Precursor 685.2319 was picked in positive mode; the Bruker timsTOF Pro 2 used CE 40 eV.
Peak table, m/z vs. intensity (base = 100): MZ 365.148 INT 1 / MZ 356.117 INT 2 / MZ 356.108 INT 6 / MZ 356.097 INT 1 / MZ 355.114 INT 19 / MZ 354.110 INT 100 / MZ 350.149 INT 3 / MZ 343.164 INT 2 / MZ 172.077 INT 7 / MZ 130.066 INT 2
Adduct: [2M+Na]+
Neutral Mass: 331.1202
Precursor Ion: C26H42N6NaO10S2+
Formula: C13H21N3O5S
Rdbe: 5
Groups: ester, methoxy, sulfonamide, pyrazole
Smiles: C(C(=O)OC)N(CCC)S(=O)(=O)c1cnn(C2CCOC2)c1
